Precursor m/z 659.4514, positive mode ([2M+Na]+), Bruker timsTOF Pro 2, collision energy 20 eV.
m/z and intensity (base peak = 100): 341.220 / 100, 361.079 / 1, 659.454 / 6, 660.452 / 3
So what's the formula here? C19H30N2O2. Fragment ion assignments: 341.220 C19H30N2NaO2+.
